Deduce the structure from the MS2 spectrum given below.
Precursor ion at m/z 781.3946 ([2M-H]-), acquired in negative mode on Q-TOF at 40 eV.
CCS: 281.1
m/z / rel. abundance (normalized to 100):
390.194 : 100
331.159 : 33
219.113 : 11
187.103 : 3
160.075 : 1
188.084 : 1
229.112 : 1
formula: C22H25N5O2
smiles: CC(=O)NC(CC(=O)NC(c1ccccc1)c1n[nH]c(C)n1)c1ccc(C)cc1
